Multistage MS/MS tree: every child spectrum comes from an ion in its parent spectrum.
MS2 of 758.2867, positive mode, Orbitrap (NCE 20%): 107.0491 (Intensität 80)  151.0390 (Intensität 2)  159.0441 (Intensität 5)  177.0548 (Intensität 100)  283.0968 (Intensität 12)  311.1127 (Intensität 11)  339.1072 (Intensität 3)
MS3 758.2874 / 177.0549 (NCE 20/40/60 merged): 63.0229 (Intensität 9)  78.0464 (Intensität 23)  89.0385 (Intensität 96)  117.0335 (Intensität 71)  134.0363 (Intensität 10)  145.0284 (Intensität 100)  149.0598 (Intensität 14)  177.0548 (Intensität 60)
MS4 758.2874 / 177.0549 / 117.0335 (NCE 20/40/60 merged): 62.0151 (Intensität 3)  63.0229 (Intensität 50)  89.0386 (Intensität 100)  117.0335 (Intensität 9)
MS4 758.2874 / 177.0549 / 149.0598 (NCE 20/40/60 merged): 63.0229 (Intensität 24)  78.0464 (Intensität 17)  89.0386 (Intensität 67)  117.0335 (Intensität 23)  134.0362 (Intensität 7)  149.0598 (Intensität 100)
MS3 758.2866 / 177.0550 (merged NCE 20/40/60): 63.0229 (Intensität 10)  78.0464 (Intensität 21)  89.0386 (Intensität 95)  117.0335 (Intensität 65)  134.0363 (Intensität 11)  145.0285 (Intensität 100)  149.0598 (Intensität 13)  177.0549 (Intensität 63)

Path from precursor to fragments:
C34H48NO18+, minus C24H39NO15 gives C10H9O3+, minus C2H4O2 gives C8H5O+
C34H48NO18+, minus C24H39NO15 gives C10H9O3+, minus CO gives C9H9O2+
Adduct: [M+NH4]+
Formula: C34H44O18
Class: Organic oxygen compounds > Organooxygen compounds > Carbohydrates and carbohydrate conjugates
Smiles: COc1cc(C=CC(=O)OC(C)(C)C(OC2OC(CO)C(O)C(O)C2O)C(=O)OCc2ccc(OC3OC(CO)C(O)C(O)C3O)cc2)ccc1O
